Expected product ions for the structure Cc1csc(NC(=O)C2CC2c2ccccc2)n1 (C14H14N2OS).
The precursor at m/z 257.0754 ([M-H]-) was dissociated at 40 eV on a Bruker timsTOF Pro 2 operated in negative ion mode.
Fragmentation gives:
112.010 30 C4H4N2S-
117.071 14 C9H9-
117.073 30
143.048 11 C10H7O-
143.063 7 C6H11N2S-
185.072 100
Ion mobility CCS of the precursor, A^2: 166.6
